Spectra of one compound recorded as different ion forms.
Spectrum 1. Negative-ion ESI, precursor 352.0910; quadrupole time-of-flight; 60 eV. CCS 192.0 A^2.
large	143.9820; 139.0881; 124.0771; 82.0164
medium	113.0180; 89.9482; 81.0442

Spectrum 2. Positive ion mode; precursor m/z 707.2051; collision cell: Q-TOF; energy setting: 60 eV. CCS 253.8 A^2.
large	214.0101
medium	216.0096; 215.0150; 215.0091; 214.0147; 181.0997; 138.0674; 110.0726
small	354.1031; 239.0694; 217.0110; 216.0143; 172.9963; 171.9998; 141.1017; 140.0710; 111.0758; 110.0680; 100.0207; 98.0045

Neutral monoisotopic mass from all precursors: 353.0983 from 352.0910 as [M-H]-; 353.0989 from 707.2051 as [2M+H]+.
1. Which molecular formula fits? C14H19N5O2S2
2. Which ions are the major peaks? from the [2M+H]+ precursor, 214.0101 C7H8N3OS2+, 171.9998 C5H6N3S2+, 141.1017 C7H13N2O+
3. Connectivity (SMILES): CC(C)(C)c1cc(NC(=O)CSc2nnc(NC3CC3)s2)on1
